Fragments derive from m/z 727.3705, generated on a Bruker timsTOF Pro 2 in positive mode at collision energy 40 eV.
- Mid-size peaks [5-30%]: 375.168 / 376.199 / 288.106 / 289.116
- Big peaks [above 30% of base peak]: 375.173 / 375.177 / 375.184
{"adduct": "[2M+Na]+", "formula": "C20H24N4O2", "precursor_ion": "C40H48N8NaO4+"}
